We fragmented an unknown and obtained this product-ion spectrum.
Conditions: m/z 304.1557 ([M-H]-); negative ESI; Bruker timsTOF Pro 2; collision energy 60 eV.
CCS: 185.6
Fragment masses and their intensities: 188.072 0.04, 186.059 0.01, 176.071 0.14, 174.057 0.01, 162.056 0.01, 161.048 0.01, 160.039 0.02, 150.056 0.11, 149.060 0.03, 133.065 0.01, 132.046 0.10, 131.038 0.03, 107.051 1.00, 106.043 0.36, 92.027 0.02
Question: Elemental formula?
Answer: C17H23NO4
Question: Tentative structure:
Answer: C1C(NC(=O)c2ccc(C)c(O)c2)CCOC12CCOCC2
